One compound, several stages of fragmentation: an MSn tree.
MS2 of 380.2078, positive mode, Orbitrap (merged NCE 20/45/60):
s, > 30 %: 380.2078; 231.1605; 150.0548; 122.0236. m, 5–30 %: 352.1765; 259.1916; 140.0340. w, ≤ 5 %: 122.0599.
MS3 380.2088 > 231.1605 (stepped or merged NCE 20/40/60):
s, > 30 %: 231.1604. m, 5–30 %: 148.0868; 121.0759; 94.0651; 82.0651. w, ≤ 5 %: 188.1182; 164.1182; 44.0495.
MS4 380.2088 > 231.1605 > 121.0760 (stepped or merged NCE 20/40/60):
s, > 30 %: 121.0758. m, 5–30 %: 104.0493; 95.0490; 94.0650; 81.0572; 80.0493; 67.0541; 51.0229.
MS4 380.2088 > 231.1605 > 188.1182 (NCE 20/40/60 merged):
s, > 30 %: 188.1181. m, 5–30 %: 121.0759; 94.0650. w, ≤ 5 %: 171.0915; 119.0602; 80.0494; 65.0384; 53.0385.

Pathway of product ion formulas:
C21H26N5O2+ -(C8H7NO2)-> C13H19N4+ -(C6H10N2)-> C7H9N2+
C21H26N5O2+ -(C8H7NO2)-> C13H19N4+ -(C2H5N)-> C11H14N3+
Question: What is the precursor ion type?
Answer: [M+H]+
Question: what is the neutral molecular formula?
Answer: C21H25N5O2
Question: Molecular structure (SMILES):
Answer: N1(C(=O)c2cccnc2OCC)CC2CN(c3ccc(C4CC4)nn3)CC2C1
